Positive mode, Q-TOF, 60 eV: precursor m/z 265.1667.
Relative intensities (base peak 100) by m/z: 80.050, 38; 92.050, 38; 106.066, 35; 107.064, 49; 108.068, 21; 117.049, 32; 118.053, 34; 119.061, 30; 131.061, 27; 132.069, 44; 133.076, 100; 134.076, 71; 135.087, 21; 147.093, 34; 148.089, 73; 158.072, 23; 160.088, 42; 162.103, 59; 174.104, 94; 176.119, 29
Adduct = [M+H]+
Neutral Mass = 264.1586
Precursor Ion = C13H21N4O2+
Fragments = 174.104 C10H12N3+; 148.089 C8H10N3+; 133.076 C8H9N2+
Formula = C13H20N4O2
Rdbe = 6
Groups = amide; primary amine; pyridine; morpholine
Smiles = Cc1nc(N2CCOCC2)ccc1NC(=O)C(C)N
